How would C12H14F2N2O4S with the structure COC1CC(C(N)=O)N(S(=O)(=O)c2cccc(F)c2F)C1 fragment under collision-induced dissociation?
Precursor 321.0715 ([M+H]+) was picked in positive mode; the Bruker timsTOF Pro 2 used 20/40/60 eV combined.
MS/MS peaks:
# mz;Int.;assignment
276.050;1.00;C11H12F2NO3S+
113.020;0.43;C6H3F2+
176.983;0.35;C6H3F2O2S+
244.025;0.31;C10H8F2NO2S+
141.027;0.14;
321.071;0.03;C12H15F2N2O4S+
129.016;0.02;
CCS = 161.7
